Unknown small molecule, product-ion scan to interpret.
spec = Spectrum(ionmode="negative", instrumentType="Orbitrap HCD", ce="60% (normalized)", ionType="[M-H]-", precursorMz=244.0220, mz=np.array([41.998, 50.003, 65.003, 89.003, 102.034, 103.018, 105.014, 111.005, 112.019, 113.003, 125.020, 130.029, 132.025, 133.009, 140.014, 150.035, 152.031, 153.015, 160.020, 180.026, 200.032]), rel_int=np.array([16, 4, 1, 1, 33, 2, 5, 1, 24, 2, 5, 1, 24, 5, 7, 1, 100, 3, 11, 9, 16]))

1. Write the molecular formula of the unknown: C10H6F3NO3
2. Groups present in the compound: carboxylic acid, pyridine, furan, trifluoromethyl
3. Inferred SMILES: FC(F)(F)c1cc(C)nc2oc(C(=O)O)cc12
4. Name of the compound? 6-methyl-4-(trifluoromethyl)furo[2,3-b]pyridine-2-carboxylic acid
